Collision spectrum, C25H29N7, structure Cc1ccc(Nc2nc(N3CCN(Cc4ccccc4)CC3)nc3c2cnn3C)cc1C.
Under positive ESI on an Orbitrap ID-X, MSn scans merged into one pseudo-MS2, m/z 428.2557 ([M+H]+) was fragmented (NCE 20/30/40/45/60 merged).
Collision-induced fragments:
79.054 85 = C6H7+
105.070 98 = C8H9+
252.124 264 = C14H14N5+
267.135 97 = C14H15N6+
269.151 124 = C14H17N6+
281.151 147 = C15H17N6+
295.167 1000 = C16H19N6+
428.256 133 = C25H30N7+
